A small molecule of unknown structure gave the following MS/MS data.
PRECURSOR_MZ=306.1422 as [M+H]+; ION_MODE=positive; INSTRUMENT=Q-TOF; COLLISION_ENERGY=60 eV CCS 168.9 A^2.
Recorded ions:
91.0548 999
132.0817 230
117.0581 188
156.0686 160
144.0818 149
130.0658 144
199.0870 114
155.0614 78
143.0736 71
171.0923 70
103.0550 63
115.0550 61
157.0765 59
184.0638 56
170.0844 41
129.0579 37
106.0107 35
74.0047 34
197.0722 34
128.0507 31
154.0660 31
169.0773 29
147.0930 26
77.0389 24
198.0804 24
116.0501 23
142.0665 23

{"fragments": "199.0870 C12H11N2O+, 156.0686 C10H8N2+, 117.0581 C5H8FNO+", "formula": "C16H17F2N3O", "rdbe": "9", "groups": "amide, benzene ring, pyrazole", "smiles": "Cc1ccccc1-n1ncc(C(=O)N2CCC2C(F)F)c1C", "name": "4-[2-(difluoromethyl)azetidine-1-carbonyl]-5-methyl-1-(2-methylphenyl)-1H-pyrazole"}
